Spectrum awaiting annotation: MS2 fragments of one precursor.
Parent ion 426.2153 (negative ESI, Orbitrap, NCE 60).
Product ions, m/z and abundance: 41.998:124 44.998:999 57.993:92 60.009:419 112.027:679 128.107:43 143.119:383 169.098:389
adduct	[M+Cl]-
neutral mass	391.2471
precursor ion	C21H33ClN3O4-
fragments	169.098 C8H13N2O2-, 60.009 CH2NO2-, 44.998 CHO2-
diagnostic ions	41.998 = cyanate
formula	C21H33N3O4
rdbe	7
class	Hybrid peptides
groups	amide; benzene ring
smiles	C(=O)N(O)C(C)C(CCCc1ccccc1)C(=O)NC(C(=O)NC)C(C)(C)C
